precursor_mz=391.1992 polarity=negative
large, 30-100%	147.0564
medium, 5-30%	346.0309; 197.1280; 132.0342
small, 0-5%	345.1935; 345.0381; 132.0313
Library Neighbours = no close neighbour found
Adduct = [M+HCOO]-
Neutral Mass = 346.2005
Candidate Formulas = C10H28ClFN8O2 (+0.6 ppm), C18H26N4O3 (+1.5 ppm), C18H34O2S2 (+2.8 ppm); 28 CHNOPSFCl formulas within 10 ppm
Formula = C18H26N4O3
Fragments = 345.1935 C18H25N4O3-; 197.1280 C10H17N2O2-; 147.0564 C8H7N2O-; 132.0342 C7H4N2O-
Smiles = CNC(=O)C(CC(C)C)NC(=O)CCn1c(=O)n(C)c2ccccc21
Instrument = Bruker timsTOF Pro 2
Collision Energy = stepped 20/40/60 eV
Ccs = 193.2
